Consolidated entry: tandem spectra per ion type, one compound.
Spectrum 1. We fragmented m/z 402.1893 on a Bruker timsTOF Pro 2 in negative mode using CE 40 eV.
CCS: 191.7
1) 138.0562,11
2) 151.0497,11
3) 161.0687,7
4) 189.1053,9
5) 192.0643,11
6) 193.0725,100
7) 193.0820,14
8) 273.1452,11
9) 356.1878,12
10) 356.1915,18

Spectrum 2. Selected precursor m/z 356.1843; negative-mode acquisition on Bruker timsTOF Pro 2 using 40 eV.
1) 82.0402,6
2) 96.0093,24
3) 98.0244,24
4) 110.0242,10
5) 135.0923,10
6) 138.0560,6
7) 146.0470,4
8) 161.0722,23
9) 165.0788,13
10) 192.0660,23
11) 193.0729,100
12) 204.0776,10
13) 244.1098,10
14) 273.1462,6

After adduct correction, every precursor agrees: 357.1911 from 402.1893 as [M+HCOO]-; 357.1916 from 356.1843 as [M-H]-.
- Suggest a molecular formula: C17H23N7O2
- Fragment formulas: from the [M+HCOO]- precursor, 273.1452 C13H17N6O-; 193.0725 C8H9N4O2-; 189.1053 C11H13N2O-; 151.0497 C7H7N2O2-; 138.0562 C7H8NO2-
- Report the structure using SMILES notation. Cc1c(C2C(C(=O)NCc3cnnn3C)CC(=O)N2C2CC2)cnn1C
